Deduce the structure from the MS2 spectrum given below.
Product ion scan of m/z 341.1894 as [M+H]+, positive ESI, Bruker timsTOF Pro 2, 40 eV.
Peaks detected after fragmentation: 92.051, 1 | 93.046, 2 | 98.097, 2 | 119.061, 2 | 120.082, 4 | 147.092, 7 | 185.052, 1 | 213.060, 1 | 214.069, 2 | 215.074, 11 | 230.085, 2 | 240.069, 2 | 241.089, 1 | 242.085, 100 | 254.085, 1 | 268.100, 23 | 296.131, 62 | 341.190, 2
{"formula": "C18H21FN6", "smiles": "CN(C)C1CCCN(c2ccc3nnc(-c4ccccc4F)n3n2)C1"}
